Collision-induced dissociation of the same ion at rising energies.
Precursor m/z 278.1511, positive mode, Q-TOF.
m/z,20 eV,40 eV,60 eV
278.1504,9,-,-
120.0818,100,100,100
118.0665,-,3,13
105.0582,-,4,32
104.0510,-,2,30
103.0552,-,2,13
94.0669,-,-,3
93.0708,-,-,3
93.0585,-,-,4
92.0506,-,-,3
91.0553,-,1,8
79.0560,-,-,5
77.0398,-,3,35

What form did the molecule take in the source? [M+H]+
Give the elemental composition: C14H19N3O3
What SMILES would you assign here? CN(CC(=O)N1CC(O)CC1C(N)=O)c1ccccc1
Chemical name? (2S,4R)-4-hydroxy-1-{2-[methyl(phenyl)amino]acetyl}pyrrolidine-2-carboxamide
